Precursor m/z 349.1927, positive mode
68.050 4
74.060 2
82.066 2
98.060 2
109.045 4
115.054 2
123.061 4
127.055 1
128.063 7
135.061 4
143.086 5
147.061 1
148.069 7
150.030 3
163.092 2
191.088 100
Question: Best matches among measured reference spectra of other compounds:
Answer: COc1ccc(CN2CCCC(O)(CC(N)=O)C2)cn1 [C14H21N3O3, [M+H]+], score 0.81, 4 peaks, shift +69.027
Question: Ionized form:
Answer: [M+H]+
Question: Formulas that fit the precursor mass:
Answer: C19H25FN2O3 (+1.4 ppm), C14H26ClFN6O (+3.9 ppm), C11H26F2N4O6 (+9.7 ppm); 40 CHNOPSFCl formulas within 10 ppm
Question: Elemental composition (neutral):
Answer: C19H25FN2O3
Question: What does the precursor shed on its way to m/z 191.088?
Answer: C7H14N2O2
Question: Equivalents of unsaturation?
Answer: 8
Question: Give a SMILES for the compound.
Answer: CNC(=O)CC1CN(C(=O)c2ccc(F)c(CC=C(C)C)c2)CC1O
Question: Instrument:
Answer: Bruker timsTOF Pro 2
Question: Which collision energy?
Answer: 40 eV
Question: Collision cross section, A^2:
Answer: 186.1
